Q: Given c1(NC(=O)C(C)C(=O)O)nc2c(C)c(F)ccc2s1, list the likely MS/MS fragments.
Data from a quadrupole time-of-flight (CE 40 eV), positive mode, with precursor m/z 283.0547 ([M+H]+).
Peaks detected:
peak,m/z,Height
1,141.017,27
2,154.012,46
3,156.986,24
4,181.024,29
5,182.007,266
6,183.039,188
7,209.018,1000
8,211.016,73
